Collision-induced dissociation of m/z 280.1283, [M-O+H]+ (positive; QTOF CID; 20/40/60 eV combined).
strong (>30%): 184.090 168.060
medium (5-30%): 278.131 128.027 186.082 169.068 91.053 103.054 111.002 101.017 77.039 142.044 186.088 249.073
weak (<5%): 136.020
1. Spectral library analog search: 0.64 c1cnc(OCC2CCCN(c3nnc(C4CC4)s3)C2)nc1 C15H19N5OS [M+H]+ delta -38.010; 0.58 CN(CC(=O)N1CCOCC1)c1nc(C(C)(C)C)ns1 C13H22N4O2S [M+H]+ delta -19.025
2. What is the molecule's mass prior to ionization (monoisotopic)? 295.1155
3. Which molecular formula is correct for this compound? C14H18FN3OS
4. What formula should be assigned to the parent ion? C14H19FN3S+
5. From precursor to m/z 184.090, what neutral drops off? C6H5F
6. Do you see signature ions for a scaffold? 77.039 = phenyl
7. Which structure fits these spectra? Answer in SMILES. n1nc(C(C)(C)C)[nH]c1SCCOc1ccccc1F
